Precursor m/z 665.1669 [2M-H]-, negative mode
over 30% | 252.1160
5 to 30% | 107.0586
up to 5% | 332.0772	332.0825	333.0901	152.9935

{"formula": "C16H16ClN3O3", "instrument": "Bruker timsTOF Pro 2", "collision_energy": "60 eV", "ccs": "259.8"}
